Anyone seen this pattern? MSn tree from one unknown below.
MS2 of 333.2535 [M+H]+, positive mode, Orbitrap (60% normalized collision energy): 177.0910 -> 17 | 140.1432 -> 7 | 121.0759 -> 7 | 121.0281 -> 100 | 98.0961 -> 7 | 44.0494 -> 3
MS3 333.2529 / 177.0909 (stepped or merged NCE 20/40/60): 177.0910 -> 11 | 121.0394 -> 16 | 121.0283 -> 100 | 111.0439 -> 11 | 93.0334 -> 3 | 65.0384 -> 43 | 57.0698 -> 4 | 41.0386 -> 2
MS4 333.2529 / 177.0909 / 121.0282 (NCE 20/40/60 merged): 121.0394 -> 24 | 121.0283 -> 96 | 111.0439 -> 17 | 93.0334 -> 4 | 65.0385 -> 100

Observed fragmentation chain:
C20H33N2O2+, minus C9H20N2 gives C11H13O2+, minus C4H8 gives C7H5O2+
1. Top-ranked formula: C20H32N2O2
2. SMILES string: CCCCOc1ccc(C(=O)NCC2CCN(C(C)C)CC2)cc1
